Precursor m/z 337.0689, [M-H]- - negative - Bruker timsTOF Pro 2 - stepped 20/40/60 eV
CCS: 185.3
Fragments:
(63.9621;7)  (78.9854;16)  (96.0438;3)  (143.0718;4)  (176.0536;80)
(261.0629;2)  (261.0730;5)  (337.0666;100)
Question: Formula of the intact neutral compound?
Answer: C15H18N2O3S2
Question: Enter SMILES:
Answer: C1(NC(=O)c2c(-n3cccc3)sc(C)c2C)CCS(=O)(=O)C1
